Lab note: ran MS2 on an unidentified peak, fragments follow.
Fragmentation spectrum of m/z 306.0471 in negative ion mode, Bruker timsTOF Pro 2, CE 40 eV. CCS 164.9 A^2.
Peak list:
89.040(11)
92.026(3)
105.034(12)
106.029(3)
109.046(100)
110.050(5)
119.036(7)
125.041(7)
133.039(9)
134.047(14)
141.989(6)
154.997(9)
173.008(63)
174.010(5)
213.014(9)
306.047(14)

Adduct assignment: [M-H]-. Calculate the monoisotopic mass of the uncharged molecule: 307.0539. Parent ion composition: C12H9FN5O2S-. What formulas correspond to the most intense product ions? 173.008 C7H6FO2S-, 134.047 C5H4N5-, 109.046 C7H6F-. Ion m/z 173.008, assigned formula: C7H6FO2S-. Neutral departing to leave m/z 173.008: C5H3N5. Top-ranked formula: C12H10FN5O2S. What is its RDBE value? 10. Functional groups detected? aniline nitrogen, sulfonamide, benzene ring, pyrimidine, aryl fluoride. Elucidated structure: Fc1cccc(S(=O)(=O)Nc2nc3ncccn3n2)c1C.
